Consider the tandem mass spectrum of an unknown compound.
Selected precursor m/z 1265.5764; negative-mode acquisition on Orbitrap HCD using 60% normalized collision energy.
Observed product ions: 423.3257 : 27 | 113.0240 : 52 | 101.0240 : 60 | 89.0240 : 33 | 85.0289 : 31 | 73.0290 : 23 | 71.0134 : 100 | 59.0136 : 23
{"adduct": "[M-H]-", "formula": "C59H94O29", "groups": "carboxylic acid, ester, alcohol, glycoside", "smiles": "OCC1OC(OC2C(OCC3OC(OC(=O)C45CCC(C)(C)CC4C4=CCC6C7(C)CCC(OC8OCC(O)C(O)C8O)C(C)(C(=O)O)C7CCC6(C)C4(C)CC5)C(O)C(OC4OC(CO)C(O)C(O)C4O)C3O)OC(CO)C(O)C2O)C(O)C(O)C1O"}
